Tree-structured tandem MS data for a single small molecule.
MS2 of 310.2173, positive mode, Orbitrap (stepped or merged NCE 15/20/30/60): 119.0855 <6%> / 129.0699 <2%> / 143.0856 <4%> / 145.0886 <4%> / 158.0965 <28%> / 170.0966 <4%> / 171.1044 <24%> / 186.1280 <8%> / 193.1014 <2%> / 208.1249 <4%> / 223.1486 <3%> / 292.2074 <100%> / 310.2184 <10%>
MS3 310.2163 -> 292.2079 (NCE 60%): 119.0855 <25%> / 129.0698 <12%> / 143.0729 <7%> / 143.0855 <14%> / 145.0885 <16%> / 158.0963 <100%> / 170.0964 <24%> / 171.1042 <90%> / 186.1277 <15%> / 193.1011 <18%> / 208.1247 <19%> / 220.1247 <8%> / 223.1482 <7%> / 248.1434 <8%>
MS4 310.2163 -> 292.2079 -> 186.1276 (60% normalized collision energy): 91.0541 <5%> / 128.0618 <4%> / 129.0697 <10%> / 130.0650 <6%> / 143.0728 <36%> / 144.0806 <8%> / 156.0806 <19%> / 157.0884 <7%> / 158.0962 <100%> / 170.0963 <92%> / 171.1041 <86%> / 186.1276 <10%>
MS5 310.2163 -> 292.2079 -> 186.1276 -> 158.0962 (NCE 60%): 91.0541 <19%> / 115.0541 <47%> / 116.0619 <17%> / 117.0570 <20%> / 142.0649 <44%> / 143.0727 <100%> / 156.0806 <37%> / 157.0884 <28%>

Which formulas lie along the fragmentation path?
C21H28NO+ -(H2O)-> C21H26N+ -(C8H10)-> C13H16N+ -(C2H4)-> C11H12N+
Q: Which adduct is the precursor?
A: [M+H]+
Q: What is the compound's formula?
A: C21H27NO
Q: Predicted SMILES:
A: Cc1cc(C)cc(C(O)(c2cc(C)cc(C)c2)C2CCCN2)c1
